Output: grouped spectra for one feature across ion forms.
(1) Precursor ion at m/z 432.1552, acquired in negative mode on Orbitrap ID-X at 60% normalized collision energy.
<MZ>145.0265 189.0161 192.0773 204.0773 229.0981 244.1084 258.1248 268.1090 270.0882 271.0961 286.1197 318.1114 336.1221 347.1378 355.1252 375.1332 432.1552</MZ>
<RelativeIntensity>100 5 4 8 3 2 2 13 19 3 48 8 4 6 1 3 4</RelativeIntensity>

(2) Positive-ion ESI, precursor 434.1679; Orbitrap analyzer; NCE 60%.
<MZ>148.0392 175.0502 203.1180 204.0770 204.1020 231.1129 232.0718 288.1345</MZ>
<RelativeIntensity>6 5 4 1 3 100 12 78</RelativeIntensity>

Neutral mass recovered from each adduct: 433.1625 from 432.1552 as [M-H]-; 433.1606 from 434.1679 as [M+H]+.
Q: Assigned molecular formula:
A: C22H22F3N3O3
Q: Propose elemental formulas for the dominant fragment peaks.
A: from the [M+H]+ precursor, 288.1345 C15H18N3O3+; 232.0718 C11H10N3O3+; 231.1129 C13H15N2O2+; 175.0502 C9H7N2O2+
Q: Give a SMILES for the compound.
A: Cn1c2c(c(=O)n(C)c1=O)C(c1ccc(C(F)(F)F)cc1)C1=C(CC(C)(C)CC1=O)N2
